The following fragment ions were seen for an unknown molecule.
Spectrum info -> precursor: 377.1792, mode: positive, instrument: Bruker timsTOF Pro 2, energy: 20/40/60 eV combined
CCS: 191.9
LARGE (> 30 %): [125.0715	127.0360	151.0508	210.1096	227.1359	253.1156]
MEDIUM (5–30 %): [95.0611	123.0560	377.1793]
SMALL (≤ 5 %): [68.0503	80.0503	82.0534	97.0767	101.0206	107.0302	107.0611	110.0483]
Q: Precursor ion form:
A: [M+H]+
Q: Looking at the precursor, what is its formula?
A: C19H23F2N4O2+
Q: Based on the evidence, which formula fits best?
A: C19H22F2N4O2
Q: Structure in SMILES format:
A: Cn1cccc(NC(=O)NC2CCCN(Cc3c(F)cccc3F)C2)c1=O
Q: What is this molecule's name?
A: 1-{1-[(2,6-difluorophenyl)methyl]piperidin-3-yl}-3-(1-methyl-2-oxo-1,2-dihydropyridin-3-yl)urea
